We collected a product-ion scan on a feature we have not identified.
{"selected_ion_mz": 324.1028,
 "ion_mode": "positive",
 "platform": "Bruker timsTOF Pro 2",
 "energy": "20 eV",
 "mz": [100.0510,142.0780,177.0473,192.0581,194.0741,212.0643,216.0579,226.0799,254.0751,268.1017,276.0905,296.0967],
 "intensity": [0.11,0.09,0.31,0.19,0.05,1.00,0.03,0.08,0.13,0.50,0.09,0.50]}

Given [M+H]+, one obtains M = 324.1028 - 1.0073 = 323.0955 Da.
With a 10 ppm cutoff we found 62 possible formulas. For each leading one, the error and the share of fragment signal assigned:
C9H12F3N7O3 +0.5 ppm, 100%
C14H15ClFN5O +1.9 ppm, 100%
C13H15FN5O2P +2.4 ppm, 100%
Coverage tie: C14H15ClFN5O and C9H12F3N7O3. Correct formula C14H15ClFN5O, mass error +1.9 ppm, RDBE 9.
Breaking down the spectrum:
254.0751 C13H14ClFNO+, loss of CH2N4
226.0799 C12H14ClFN+, loss of C2H2N4O
216.0579 C13H11ClN+, loss of CH5FN4O
212.0643 C11H12ClFN+, loss of C3H4N4O
Fragments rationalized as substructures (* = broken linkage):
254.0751 *CC(=O)N1CCC(F)(c2ccccc2Cl)CC1
212.0643 *N1CCC(F)(c2ccccc2Cl)CC1
Conclusion: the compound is c1ccc(C2(F)CCN(C(=O)Cn3cnnn3)CC2)c(Cl)c1, formula C14H15ClFN5O.
